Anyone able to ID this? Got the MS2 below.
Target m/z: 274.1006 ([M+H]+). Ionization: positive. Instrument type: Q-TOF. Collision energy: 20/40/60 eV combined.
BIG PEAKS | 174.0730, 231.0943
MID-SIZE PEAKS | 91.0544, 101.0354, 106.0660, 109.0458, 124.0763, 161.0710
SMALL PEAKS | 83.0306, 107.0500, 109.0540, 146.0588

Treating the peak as [M+H]+ leaves a neutral of 274.1006 - 1.0073 = 273.0933 Da.
25 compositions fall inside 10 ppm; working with C11H13F2N3O3 (+3.0 ppm; RDBE 6).
Key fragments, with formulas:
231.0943 C10H13F2N2O2+, loss of isocyanic acid (CHNO)
174.0730 C8H10F2NO+, loss of C3H4N2O2
161.0710 C9H9N2O+, loss of C2H5F2NO2
101.0354 C3H5N2O2+, loss of C8H9F2NO
91.0544 C7H7+, loss of C4H7F2N3O3
Explained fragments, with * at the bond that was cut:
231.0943 *NCC(=O)Nc1cccc(OC(F)F)c1C
174.0730 *Nc1cccc(OC(F)F)c1C
161.0710 *NCC(=O)Nc1cccc(*)c1C
101.0354 *C(=O)CNC(N)=O
Answer: C11H13F2N3O3, Cc1c(NC(=O)CNC(N)=O)cccc1OC(F)F
Alternative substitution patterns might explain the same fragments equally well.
